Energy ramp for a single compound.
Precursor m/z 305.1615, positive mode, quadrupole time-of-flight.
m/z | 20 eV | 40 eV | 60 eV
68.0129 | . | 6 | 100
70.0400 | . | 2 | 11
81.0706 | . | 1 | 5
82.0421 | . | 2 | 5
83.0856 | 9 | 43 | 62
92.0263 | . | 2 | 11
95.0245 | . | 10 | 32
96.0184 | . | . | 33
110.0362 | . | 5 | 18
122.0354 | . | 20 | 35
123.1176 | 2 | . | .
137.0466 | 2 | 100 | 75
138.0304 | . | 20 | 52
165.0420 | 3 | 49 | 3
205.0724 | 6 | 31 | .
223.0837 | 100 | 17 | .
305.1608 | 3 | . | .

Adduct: [M+H]+
Formula: C15H20N4O3
Smiles: CCC(OC1CCCCC1)c1nc(-c2cc(O)ncn2)no1
Name: 6-{5-[1-(cyclohexyloxy)propyl]-1,2,4-oxadiazol-3-yl}pyrimidin-4-ol
